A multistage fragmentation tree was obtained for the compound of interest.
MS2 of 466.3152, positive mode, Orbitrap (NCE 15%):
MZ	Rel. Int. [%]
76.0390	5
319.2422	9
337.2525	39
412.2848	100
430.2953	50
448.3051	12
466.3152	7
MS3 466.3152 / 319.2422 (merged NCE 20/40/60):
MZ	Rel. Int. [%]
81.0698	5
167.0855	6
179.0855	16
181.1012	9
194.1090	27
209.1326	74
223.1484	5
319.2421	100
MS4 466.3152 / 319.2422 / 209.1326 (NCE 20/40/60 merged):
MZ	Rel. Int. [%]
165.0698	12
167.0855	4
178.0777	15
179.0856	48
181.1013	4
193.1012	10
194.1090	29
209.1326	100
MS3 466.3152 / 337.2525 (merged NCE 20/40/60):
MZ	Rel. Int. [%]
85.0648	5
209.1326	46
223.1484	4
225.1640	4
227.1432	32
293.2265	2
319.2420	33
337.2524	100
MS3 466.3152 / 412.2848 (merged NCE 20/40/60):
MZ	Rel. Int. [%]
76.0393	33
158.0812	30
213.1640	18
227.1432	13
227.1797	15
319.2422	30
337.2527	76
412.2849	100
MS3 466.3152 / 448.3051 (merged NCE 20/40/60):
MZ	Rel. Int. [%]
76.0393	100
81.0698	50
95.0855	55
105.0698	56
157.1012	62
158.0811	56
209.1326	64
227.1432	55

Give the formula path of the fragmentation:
C26H44NO6+, minus C2H11NO5 gives C24H33O+
C26H44NO6+, minus H6O3 gives C26H38NO3+
C26H44NO6+, minus H2O gives C26H42NO5+
Q: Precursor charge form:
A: [M+H]+
Q: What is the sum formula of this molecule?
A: C26H43NO6
Q: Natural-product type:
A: Terpenoids; Steroids
Q: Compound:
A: Glycocholic acid
Q: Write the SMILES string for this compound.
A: CC(CCC(=O)NCC(=O)O)C1CCC2C3C(O)CC4CC(O)CCC4(C)C3CC(O)C12C
Q: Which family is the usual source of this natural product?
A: Hominidae
